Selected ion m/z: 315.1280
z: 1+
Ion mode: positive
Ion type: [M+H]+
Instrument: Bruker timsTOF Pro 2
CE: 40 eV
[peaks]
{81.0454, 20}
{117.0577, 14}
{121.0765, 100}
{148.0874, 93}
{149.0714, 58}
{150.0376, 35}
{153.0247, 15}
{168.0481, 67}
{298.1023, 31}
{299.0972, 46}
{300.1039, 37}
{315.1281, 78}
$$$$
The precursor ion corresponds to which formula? C16H19N4OS+. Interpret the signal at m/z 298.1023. C16H16N3OS+. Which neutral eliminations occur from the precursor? CH3 (a methyl radical) to 300.1039; H3N (ammonia) to 298.1023. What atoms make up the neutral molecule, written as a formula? C16H18N4OS. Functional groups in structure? thiophene, pyrimidine. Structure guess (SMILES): Cc1cc(C)nc(Cc2nc3scc(C(C)C)c3c(=O)[nH]2)n1.
